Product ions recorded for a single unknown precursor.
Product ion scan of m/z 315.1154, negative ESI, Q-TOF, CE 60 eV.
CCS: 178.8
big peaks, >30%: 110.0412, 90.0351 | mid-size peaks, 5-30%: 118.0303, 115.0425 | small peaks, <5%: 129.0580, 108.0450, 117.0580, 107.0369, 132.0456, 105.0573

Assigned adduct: [M-H]-. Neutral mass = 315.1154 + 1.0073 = 316.1227 Da.
Elemental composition C17H17FN2O3 (+1.1 ppm, RDBE 10), picked from 52 formulas within 10 ppm.
The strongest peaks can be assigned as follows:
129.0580 C9H7N-, loss of C8H9FNO3
118.0303 C7H4NO-, loss of C10H12FNO2
115.0425 C8H5N-, loss of C9H11FNO3
110.0412 C6H5FN-, loss of C11H11NO3
90.0351 C6H4N-, loss of C11H12FNO3
Conclusion: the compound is c1cc(C(=O)OC)cc(NCC(=O)Nc2ccccc2F)c1C, formula C17H17FN2O3.
